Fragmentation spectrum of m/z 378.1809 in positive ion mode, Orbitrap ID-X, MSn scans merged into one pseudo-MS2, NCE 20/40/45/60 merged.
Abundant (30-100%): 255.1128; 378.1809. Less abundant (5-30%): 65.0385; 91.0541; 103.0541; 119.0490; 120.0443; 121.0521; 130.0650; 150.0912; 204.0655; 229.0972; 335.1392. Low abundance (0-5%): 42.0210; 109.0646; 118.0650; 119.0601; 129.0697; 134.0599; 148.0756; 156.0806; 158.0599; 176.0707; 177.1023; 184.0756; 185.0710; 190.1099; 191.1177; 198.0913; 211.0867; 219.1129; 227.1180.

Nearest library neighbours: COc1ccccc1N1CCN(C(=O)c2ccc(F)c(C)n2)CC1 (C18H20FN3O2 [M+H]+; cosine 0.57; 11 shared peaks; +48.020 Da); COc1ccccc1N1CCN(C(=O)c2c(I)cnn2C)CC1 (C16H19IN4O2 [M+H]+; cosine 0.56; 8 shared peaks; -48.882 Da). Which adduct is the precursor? [M+H]+. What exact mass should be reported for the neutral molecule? 377.1739. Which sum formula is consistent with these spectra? C22H23N3O3. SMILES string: COc1ccccc1N1CCN(C(=O)c2cc(-c3ccc(C)cc3)on2)CC1.
